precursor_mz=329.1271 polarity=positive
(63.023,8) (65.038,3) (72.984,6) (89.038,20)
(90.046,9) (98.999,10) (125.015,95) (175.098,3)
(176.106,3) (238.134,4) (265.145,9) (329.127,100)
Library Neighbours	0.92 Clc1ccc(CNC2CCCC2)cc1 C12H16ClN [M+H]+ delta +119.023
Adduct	[M+H]+
Candidate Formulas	C16H17ClN6 (-1.5 ppm), C14H26Cl2O4 (-3.0 ppm), C12H18FN6O2P (-4.5 ppm); 28 CHNOPSFCl formulas within 5 ppm
Formula	C16H17ClN6
Diagnostic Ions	125.015 = chlorobenzyl
Groups	benzene ring; piperidine; pyrimidine; aryl chloride
Smiles	Clc1ccccc1Cn1nnc2c(N3CCCCC3)ncnc21
Instrument	Orbitrap ID-X, MSn scans merged into one pseudo-MS2
Collision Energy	merged NCE 20/40/45/60
